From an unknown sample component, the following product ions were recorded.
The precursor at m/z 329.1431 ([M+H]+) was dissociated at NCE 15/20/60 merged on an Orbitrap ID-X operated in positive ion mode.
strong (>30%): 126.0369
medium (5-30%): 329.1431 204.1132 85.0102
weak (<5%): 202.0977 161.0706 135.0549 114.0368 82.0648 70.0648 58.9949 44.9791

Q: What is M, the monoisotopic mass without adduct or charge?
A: 328.1358
Q: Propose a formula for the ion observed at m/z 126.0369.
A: C6H8NS+
Q: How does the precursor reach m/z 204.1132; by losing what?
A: C6H7NS
Q: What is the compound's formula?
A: C17H20N4OS
Q: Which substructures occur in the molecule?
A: tertiary amine; aniline nitrogen; benzene ring; piperazine; thiazole
Q: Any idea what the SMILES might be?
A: Cc1nc(C)c(CN2CCN(c3nc4ccccc4o3)CC2)s1
Q: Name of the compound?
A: 2-{4-[(2,4-dimethyl-1,3-thiazol-5-yl)methyl]piperazin-1-yl}-1,3-benzoxazole
